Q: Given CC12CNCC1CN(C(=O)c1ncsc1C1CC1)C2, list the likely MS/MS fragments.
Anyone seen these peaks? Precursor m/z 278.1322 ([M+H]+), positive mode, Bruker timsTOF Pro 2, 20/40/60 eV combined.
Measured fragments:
80.050   0.10 [C5H6N+]; 97.011   0.57; 124.022   0.41 [C6H6NS+]; 125.108   0.14 [C7H13N2+]; 152.017   0.33 [C7H6NOS+]; 154.033   0.13 [C7H8NOS+]; 260.122   0.10 [C14H18N3S+]; 278.133   1.00 [C14H20N3OS+]
CCS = 164.8
